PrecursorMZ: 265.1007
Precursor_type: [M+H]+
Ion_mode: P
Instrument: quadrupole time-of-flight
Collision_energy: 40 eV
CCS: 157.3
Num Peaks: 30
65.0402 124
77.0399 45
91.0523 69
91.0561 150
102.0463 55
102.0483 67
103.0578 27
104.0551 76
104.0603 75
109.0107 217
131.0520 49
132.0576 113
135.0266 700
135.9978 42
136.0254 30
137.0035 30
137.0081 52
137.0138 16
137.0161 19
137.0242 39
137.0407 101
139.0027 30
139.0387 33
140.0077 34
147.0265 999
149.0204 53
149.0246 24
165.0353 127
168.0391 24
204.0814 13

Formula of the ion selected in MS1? C13H17N2O2S+
For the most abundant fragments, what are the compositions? 165.0353 C9H9OS+; 147.0265 C9H7S+; 135.0266 C8H7S+; 132.0576 C9H8O+; 109.0107 C6H5S+
Neutral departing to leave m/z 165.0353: C4H8N2O
Are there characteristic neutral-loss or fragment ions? 77.0399 = phenyl
Determine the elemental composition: C13H16N2O2S
What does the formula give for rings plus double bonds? 7
Enter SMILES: CCSc1ccccc1C(=O)N1CCNC(=O)C1
